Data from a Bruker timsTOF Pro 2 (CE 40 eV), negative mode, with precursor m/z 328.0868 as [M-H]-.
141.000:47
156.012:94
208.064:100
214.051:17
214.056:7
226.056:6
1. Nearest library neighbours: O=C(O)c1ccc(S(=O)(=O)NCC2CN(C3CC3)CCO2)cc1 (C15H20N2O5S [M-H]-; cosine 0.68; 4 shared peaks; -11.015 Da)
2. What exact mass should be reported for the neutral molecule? 329.0933
3. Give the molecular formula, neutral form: C14H19NO6S
4. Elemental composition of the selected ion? C14H18NO6S-
5. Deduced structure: CC(COC1CCOC1)NS(=O)(=O)c1cccc(C(=O)O)c1
